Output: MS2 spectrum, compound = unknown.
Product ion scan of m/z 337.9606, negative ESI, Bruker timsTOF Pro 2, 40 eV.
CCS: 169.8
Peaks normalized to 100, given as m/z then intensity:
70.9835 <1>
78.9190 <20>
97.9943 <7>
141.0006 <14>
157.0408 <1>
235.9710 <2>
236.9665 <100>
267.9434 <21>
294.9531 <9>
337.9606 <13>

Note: [M-H]- assumed; M = 337.9606 + 1.0073 = 338.9679 Da.
Elemental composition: C12H10BrN3O2S, +0.5 ppm, RDBE 9.
Main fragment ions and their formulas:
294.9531 C11H8BrN2OS-, loss of isocyanic acid (CHNO)
97.9943 C3H2N2S-, loss of C9H7BrNO2
78.9190 Br-, loss of C12H9N3O2S; bromide
Substructure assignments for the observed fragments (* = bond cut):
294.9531 *c1cnc(NC(=O)c2cc(C)cc(Br)c2)s1
97.9943 *Nc1ncc(*)s1
This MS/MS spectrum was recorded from c1c(C)cc(Br)cc1C(=O)Nc1ncc(C(N)=O)s1, which has the formula C12H10BrN3O2S.
